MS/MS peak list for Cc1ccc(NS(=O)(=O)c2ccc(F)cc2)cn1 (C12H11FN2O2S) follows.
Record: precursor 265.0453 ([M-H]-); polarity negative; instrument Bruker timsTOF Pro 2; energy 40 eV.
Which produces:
107.062 999 C6H7N2-
105.046 328 C6H5N2-
201.083 162
134.039 28
80.050 25 C5H6N-
199.065 24
CCS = 156.7
